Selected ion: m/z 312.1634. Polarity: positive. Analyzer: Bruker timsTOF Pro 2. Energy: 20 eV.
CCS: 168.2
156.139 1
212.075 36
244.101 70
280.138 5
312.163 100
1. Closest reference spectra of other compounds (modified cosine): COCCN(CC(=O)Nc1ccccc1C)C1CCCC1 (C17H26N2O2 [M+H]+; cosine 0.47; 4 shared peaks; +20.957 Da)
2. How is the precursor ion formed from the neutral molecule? [M+H]+
3. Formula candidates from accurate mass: C16H23ClFN3 (-1.1 ppm), C16H25NO3S (+2.0 ppm), C14H27F2NS2 (+2.7 ppm), C13H27Cl2N3O (+9.7 ppm); 24 CHNOPSFCl formulas within 10 ppm
4. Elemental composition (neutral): C16H25NO3S
5. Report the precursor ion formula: C16H26NO3S+
6. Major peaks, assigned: 280.138 C15H22NO2S+, 244.101 C11H18NO3S+, 212.075 C10H14NO2S+
7. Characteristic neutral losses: CH4O (methanol) to 280.138
8. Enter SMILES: S(=O)(=O)(CCN(CCOC)C1CCCC1)c1ccccc1
